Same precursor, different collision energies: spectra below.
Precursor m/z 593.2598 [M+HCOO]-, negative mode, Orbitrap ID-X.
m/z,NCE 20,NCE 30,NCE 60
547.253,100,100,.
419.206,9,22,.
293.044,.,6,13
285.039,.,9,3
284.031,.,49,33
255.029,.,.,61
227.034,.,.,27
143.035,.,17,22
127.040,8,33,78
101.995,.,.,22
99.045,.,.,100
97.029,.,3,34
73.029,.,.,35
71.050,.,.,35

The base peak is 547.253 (C29H39O10-) when the collision energy is low and 99.045 (C5H7O2-) when it is high.
Q: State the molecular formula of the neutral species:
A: C29H40O10
Q: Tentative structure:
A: CC1CC(O)C2(O)OC3CC4(C=O)C(CCC5C4CCC4(C)C(O)(C6=CC(=O)OC6)CCC54O)CC3OC2O1
